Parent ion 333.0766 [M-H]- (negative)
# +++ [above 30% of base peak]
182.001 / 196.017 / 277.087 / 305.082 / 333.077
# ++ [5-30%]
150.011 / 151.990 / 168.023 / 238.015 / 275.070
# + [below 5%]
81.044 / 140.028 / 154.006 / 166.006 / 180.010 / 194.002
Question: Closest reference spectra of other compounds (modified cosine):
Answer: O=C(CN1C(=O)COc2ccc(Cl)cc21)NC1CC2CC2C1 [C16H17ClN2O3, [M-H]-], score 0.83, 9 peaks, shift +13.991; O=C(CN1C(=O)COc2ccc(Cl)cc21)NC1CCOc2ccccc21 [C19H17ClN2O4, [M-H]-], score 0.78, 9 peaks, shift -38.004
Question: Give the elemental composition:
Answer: C15H15ClN4O3
Question: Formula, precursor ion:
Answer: C15H14ClN4O3-
Question: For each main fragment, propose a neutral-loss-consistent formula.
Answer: 305.082 C14H14ClN4O2-, 196.017 C9H7ClNO2-, 182.001 C8H5ClNO2-
Question: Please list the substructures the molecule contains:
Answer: amide; lactam; benzene ring; pyrazole; aryl chloride
Question: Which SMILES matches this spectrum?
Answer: Cn1nccc1CNC(=O)CN1C(=O)COc2ccc(Cl)cc21
Question: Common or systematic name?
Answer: 2-(6-chloro-3-oxo-3,4-dihydro-2H-1,4-benzoxazin-4-yl)-N-[(1-methyl-1H-pyrazol-5-yl)methyl]acetamide
Question: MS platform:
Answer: Bruker timsTOF Pro 2
Question: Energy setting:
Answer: 20 eV
Question: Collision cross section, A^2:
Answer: 172.7
